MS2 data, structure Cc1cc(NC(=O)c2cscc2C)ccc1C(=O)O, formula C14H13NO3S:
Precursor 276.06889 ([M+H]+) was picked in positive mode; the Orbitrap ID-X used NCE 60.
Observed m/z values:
strong (>30%): 125.00517 [C6H5OS+]
medium (5-30%): 53.03834 97.01029 [C5H5S+] 99.02595 [C5H7S+]
weak (<5%): 44.97920 79.05388 [C6H7+] 95.04876 [C6H7O+] 122.05975 [C7H8NO+]
